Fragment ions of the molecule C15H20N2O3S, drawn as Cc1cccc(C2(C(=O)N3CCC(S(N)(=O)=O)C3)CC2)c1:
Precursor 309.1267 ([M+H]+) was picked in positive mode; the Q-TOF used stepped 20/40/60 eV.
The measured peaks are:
	91.055;341
	105.070;43
	115.055;129
	116.062;212
	129.070;92
	131.086;1000
	159.081;184
	281.132;37
	309.128;91
Collision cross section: 170.7
